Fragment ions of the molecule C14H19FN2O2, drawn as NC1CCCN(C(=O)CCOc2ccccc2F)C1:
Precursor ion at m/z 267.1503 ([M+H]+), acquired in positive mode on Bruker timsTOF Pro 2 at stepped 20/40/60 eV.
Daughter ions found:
84.0819 999
250.1242 923
267.1507 567
125.0405 234
95.0303 143
97.0459 122
138.0923 118
155.1187 74
Ion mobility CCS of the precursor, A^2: 158.0
